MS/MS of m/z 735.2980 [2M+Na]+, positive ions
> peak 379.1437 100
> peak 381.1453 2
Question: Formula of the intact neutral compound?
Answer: C20H21FN2O3
Question: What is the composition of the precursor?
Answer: C40H42F2N4NaO6+
Question: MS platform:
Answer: Bruker timsTOF Pro 2
Question: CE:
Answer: 40 eV
Question: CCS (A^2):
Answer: 251.8
